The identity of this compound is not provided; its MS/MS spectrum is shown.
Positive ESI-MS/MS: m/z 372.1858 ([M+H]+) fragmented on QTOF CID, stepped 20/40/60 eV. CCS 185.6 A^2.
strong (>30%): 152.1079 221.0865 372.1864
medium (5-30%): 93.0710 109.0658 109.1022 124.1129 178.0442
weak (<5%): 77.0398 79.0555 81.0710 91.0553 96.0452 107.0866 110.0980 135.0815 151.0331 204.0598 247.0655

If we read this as [M+H]+, the neutral should be 372.1858 - 1.0073 = 371.1785 Da.
Mass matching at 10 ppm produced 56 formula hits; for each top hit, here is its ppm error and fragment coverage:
C19H25N5OS +1.5 ppm, 100%
C16H23F2N5O3 +4.4 ppm, 100%
C21H26ClN3O +5.6 ppm, 100%
C20H26N3O2P +6.1 ppm, 100%
C19H25N5OS or C16H23F2N5O3? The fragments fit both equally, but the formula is C19H25N5OS (+1.5 ppm, RDBE 10).
Key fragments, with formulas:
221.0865 C10H13N4S+, loss of C9H13NO
178.0442 C8H8N3S+, loss of C11H18N2O
152.1079 C9H14NO+, loss of C10H12N4S
109.1022 C8H13+, loss of C11H13N5OS
93.0710 C7H9+, loss of C12H17N5OS
Candidate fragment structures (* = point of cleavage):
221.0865 *N1CCN(c2ncnc3sccc23)CC1
152.1079 *C(=O)CC1CC2CCC(C1)N2
Pretty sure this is C1(CC(=O)N2CCN(c3ncnc4sccc34)CC2)CC2CCC(C1)N2 - formula checks out as C19H25N5OS.
